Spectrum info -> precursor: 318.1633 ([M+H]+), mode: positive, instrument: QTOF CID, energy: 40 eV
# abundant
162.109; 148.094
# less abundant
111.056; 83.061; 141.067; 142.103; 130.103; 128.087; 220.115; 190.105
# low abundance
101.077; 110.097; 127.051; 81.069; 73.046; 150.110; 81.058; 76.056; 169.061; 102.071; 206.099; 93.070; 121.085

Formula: C14H21F2N3O3
Groups: amide; piperidine
Smiles: CCc1noc(COCC(=O)N2CC(C)C(F)(F)C(C)C2)n1
